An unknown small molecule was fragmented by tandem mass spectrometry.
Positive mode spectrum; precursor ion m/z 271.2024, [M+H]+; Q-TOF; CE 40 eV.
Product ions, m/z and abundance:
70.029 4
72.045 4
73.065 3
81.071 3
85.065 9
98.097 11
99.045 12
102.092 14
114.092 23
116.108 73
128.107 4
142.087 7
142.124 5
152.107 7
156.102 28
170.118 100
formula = C14H26N2O3
name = N-[3-(2,2-dimethylmorpholin-4-yl)-3-oxopropyl]-2,2-dimethylpropanamide
smiles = C(C)(C)(C)C(=O)NCCC(=O)N1CCOC(C)(C)C1
